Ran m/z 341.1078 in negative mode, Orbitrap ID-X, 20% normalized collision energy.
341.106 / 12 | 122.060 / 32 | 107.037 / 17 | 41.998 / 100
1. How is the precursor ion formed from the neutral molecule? [M-H]-
2. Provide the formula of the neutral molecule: C17H18N4O2S
3. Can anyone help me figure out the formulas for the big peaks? 41.998 CNO-
4. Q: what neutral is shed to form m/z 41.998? C16H17N3OS
5. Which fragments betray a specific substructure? 41.998 = cyanate
6. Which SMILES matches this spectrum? O(C)c1ccccc1NC(=O)NCC(c1cccs1)n1cccn1
